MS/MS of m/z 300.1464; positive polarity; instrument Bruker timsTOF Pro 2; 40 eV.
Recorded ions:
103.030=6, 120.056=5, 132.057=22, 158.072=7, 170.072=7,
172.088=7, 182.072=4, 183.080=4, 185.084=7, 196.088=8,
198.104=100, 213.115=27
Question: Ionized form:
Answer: [M+H]+
Question: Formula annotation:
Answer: C15H17N5O2
Question: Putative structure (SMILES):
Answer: Cc1noc(CC2(O)CCCN(c3cccc(C#N)n3)C2)n1
Question: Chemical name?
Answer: 6-{3-hydroxy-3-[(3-methyl-1,2,4-oxadiazol-5-yl)methyl]piperidin-1-yl}pyridine-2-carbonitrile
